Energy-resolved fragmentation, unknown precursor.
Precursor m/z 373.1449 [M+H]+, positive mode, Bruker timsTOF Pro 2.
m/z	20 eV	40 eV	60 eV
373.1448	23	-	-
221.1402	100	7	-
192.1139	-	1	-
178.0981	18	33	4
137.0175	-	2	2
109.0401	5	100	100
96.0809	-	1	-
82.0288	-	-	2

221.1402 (C11H17N4O+) is most intense at low collision energy but is overtaken by 109.0401 (C5H5N2O+) at high collision energy.
{"fragments": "221.1402 C11H17N4O+, 178.0981 C9H12N3O+, 109.0401 C5H5N2O+", "formula": "C17H20N6O2S", "smiles": "Cn1cc(C(=O)NC2CCN(Cc3nc(-c4ccsc4)no3)CC2)cn1"}
